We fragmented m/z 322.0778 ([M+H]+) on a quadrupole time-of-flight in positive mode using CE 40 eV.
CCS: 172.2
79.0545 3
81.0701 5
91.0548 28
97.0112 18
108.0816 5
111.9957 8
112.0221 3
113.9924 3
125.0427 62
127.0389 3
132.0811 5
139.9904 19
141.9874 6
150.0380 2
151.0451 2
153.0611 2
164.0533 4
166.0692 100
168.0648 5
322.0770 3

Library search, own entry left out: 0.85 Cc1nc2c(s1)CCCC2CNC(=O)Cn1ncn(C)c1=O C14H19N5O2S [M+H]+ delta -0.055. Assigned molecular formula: C15H16ClN3OS. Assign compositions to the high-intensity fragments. 166.0692 C9H12NS+, 164.0533 C9H10NS+, 139.9904 C6H3ClNO+, 125.0427 C7H9S+, 97.0112 C5H5S+. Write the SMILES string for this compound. O=C(NCC1CCCc2sc(C)nc21)c1ccncc1Cl.
